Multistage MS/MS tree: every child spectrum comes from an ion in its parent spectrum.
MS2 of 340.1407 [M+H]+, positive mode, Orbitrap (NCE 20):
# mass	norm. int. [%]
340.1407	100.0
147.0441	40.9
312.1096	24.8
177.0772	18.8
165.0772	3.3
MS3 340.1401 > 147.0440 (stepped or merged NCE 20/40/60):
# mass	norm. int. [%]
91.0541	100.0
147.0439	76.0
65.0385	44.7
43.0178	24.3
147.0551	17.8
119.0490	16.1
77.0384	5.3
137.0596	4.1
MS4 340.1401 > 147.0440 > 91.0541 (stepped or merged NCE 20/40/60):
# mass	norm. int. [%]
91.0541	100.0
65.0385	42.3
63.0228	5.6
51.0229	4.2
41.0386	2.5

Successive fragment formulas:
C17H18N5O3+ -(C8H11N5O)-> C9H7O2+ -(C2O2)-> C7H7+
FORMULA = C17H17N5O3
SMILES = CCOc1nccn2c(CNC(=O)c3ccc(C(C)=O)cc3)nnc12
